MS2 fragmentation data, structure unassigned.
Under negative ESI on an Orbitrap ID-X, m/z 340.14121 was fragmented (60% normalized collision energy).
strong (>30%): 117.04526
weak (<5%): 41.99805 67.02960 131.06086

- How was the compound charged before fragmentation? [M-H]-
- Neutral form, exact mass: 341.1488
- Identify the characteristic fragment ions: 41.99805 = cyanate
- Determine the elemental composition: C17H19N5O3
- Identify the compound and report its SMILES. COC(=O)C(C)(Cn1cnc2ccccc21)NC(=O)Cn1cccn1
